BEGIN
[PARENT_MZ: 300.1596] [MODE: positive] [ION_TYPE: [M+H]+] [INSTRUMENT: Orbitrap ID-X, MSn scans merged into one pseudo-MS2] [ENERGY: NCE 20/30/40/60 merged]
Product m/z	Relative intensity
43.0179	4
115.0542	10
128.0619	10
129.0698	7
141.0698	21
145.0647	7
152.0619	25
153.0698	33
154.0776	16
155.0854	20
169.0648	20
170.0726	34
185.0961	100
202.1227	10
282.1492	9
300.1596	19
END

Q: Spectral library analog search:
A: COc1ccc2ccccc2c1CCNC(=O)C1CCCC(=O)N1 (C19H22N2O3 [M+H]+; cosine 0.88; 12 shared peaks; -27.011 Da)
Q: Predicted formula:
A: C18H21NO3
Q: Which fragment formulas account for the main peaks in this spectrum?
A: 185.0961 C13H13O+, 170.0726 C12H10O+, 169.0648 C12H9O+, 155.0854 C12H11+, 154.0776 C12H10+, 153.0698 C12H9+, 152.0619 C12H8+, 141.0698 C11H9+
Q: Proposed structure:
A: COc1ccc2ccccc2c1CCNC(=O)C1CC(O)C1
